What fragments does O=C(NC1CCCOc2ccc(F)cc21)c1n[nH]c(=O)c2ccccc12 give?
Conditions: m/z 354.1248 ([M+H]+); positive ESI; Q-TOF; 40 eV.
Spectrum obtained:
> mz 109.0453 intens 100 (C7H6F+)
> mz 165.0715 intens 81 (C10H10FO+)
> mz 137.0767 intens 32 (C9H10F+)
> mz 173.0350 intens 29 (C9H5N2O2+)
> mz 145.0401 intens 22 (C8H5N2O+)
> mz 125.0402 intens 22 (C7H6FO+)
> mz 190.0616 intens 15 (C9H8N3O2+)
CCS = 181.2
